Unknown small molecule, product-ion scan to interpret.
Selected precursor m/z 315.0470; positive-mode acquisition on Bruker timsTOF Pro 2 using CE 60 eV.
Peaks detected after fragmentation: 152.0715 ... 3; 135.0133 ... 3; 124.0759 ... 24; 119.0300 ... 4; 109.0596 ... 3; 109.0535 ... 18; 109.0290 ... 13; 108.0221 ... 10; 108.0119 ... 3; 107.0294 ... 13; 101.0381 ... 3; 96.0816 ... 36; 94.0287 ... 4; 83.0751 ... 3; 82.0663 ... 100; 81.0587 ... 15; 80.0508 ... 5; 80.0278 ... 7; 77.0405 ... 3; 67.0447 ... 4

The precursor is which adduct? [M+H]+. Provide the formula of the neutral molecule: C12H14N2O4S2. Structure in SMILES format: Cc1oc(S(=O)(=O)N(C)C)cc1C(=O)Nc1ccsc1.
